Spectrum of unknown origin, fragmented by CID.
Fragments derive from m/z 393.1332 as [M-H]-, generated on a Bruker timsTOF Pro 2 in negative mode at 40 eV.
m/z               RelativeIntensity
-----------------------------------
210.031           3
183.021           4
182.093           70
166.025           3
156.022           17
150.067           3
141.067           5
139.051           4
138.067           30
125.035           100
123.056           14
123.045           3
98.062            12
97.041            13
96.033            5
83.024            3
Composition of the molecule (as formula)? C18H23ClN4O4. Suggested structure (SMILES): n1c(C)noc1C1CN(C(=O)NCc2ccc(Cl)cc2OCC)CC(C)O1.
